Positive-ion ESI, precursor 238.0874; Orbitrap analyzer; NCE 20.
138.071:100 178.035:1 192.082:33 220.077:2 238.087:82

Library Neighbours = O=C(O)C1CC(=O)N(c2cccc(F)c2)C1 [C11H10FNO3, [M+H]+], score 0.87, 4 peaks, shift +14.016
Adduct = [M+H]+
Formula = C12H12FNO3
Name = 1-(2-fluoro-4-methylphenyl)-5-oxopyrrolidine-3-carboxylic acid
Smiles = Cc1ccc(N2CC(C(=O)O)CC2=O)c(F)c1
